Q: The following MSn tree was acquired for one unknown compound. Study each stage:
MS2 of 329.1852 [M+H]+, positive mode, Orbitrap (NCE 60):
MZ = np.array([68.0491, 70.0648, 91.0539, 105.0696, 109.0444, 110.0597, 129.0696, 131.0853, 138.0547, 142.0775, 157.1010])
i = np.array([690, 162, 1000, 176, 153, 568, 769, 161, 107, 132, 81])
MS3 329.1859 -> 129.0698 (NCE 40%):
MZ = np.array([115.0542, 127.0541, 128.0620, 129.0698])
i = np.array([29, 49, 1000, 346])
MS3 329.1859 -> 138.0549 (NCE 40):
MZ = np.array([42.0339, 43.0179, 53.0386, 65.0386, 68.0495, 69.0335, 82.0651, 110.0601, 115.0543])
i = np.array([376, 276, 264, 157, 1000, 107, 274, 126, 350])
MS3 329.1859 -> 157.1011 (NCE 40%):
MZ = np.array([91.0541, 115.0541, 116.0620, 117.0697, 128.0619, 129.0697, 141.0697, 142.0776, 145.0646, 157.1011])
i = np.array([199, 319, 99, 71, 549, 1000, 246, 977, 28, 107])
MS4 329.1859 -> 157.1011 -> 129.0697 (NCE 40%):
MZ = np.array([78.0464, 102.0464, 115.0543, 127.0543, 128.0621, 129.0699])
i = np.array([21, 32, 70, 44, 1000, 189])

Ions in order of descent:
C19H25N2O3+ -(C9H16N2O3)-> C10H9+
C19H25N2O3+ -(C12H17NO)-> C7H8NO2+
C19H25N2O3+ -(C7H12N2O3)-> C12H13+ -(C2H4)-> C10H9+
FORMULA	C19H24N2O3
SMILES	Cc1noc(C)c1CC(=O)NCC1(c2ccccc2)CCOCC1
